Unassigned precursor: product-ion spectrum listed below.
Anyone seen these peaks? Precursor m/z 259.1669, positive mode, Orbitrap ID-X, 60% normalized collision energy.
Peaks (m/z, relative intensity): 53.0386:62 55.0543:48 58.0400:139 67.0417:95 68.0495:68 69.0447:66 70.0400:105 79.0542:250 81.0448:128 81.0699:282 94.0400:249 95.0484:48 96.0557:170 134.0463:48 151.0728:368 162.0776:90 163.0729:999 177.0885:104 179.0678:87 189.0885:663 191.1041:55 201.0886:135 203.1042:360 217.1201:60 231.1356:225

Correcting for [M+H]+, the parent compound comes out at 259.1669 - 1.0073 = 258.1596 Da.
Mass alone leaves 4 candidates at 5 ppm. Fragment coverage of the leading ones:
C15H21F3 +0.3 ppm, 74%
C13H18N6 +1.3 ppm, 97%
C10H19FN6O -3.2 ppm, 34%
C12H22F4O -4.1 ppm, 0%
With C13H18N6, the peak at m/z 94.0400 becomes C4H4N3+; with C15H21F3 it stays unassigned.
Formula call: C13H18N6 | +1.3 ppm | RDBE 8
Explaining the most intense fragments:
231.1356 C11H15N6+, loss of ethylene (C2H4)
203.1042 C9H11N6+, loss of C4H8
189.0885 C8H9N6+, loss of C5H10
163.0729 C6H7N6+, loss of C7H12
94.0400 C4H4N3+, loss of C9H15N3
81.0699 C6H9+, loss of C7H10N6
79.0542 C6H7+, loss of C7H12N6
The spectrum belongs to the C13H18N6 compound CCn1c(-c2ccn[nH]2)nnc1N1CC2CCC2C1.
The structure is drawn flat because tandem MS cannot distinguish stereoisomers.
